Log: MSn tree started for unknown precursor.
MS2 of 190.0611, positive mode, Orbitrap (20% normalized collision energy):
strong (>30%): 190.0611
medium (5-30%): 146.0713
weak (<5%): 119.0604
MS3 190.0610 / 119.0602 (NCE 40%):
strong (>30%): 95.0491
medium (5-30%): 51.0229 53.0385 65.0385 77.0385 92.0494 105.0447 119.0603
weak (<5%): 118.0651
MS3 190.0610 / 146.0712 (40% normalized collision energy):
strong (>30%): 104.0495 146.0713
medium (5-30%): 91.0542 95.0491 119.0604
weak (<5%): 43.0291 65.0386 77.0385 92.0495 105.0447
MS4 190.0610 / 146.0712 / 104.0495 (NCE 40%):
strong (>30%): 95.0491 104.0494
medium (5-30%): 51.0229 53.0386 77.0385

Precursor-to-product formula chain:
C9H8N3O2+, minus CO2 gives C8H8N3+, minus CH2N2 gives C7H6N+
Q: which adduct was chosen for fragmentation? [M+H]+. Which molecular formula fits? C9H7N3O2. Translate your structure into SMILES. O=C(O)c1ccc(-c2ncn[nH]2)cc1.
